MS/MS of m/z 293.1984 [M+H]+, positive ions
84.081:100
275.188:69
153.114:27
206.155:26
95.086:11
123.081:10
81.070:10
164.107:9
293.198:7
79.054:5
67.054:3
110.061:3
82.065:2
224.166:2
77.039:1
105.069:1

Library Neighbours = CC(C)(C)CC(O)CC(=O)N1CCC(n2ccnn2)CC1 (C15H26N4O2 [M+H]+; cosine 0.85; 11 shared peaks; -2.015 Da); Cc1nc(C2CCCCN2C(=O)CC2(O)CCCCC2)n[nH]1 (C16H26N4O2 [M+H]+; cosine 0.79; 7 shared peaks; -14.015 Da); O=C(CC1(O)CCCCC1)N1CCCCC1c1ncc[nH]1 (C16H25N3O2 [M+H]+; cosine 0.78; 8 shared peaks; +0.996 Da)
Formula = C15H24N4O2
Smiles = O=C(CC1CCCCC1O)N1CCCC(n2ccnn2)C1
Instrument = Bruker timsTOF Pro 2
Collision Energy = stepped 20/40/60 eV
Ccs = 164.5
